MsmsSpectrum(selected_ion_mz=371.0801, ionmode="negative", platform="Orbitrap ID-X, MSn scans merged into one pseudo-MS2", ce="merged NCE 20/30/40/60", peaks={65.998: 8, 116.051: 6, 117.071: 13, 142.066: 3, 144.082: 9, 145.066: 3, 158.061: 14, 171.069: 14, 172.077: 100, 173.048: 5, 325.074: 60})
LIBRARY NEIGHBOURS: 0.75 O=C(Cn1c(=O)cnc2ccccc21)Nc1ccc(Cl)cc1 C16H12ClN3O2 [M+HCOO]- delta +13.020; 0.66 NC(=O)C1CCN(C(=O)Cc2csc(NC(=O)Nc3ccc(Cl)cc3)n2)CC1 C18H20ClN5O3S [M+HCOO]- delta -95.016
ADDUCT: [M+HCOO]-
FORMULA: C18H15ClN2O2
NEUTRAL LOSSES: CH2O2 (formic acid from the adduct) to 325.074
SMILES: Cc1ccc(-c2cc(CC(=O)Nc3ccc(Cl)cc3)no2)cc1
